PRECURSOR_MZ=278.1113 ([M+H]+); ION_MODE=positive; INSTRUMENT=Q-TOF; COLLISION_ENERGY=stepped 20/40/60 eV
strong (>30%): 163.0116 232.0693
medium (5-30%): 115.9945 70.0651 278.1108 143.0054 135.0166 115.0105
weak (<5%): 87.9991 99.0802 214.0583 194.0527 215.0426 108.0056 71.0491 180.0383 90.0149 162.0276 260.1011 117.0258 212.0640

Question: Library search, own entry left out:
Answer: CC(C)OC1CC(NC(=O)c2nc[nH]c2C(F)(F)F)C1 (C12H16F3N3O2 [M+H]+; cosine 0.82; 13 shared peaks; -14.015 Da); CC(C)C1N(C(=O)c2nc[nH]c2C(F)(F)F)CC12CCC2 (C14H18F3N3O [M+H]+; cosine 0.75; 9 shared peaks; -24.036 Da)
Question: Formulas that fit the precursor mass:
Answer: C11H14F3N3O2 (+0.8 ppm), C9H19N5OS2 (+3.3 ppm), C10H19ClF3NO2 (-5.8 ppm), C17H12FN3 (+9.0 ppm); 22 CHNOPSFCl formulas within 10 ppm
Question: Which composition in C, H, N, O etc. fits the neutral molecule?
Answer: C11H14F3N3O2
Question: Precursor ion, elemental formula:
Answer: C11H15F3N3O2+
Question: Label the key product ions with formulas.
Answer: 232.0693 C9H9F3N3O+; 163.0116 C5H2F3N2O+; 70.0651 C4H8N+
Question: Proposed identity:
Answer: N-[(1s,3s)-3-ethoxycyclobutyl]-5-(trifluoromethyl)-1H-imidazole-4-carboxamide
Question: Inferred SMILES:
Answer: CCOC1CC(NC(=O)c2nc[nH]c2C(F)(F)F)C1
